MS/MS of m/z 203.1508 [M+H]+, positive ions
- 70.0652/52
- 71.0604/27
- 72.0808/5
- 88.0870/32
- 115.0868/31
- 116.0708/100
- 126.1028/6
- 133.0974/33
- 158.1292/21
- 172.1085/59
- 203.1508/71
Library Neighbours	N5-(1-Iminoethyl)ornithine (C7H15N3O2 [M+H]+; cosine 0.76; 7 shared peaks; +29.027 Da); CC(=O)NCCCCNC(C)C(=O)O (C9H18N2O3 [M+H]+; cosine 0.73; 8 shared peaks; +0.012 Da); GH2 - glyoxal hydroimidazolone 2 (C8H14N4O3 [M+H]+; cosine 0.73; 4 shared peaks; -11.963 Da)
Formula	C8H18N4O2
Smiles	CN=C(NC)NCCCC(N)C(=O)O
Name	Symmetric dimethylarginine
Instrument	Orbitrap ID-X
Collision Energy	NCE 20%
